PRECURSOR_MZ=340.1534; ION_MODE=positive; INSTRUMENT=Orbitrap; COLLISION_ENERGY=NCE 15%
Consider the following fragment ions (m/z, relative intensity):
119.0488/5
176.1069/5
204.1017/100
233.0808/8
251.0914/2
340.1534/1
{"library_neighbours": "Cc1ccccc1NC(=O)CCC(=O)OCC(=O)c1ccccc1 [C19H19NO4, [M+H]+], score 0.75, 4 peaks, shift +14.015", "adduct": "[M+H]+", "neutral_mass": "339.1471", "formula": "C20H21NO4", "precursor_ion": "C20H22NO4+", "fragments": "233.0808 C13H13O4+, 204.1017 C12H14NO2+, 176.1069 C11H14NO+", "smiles": "Cc1ccc(NC(=O)CCCC(=O)OCC(=O)c2ccccc2)cc1"}
